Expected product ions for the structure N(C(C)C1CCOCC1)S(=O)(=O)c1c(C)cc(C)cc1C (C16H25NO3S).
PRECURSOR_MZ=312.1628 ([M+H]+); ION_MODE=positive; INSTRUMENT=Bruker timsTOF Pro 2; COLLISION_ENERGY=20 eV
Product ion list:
69.0703 6
95.0862 42
113.0968 92
119.0864 99
183.0481 100
185.0431 5
200.0742 63
CCS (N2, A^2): 166.5
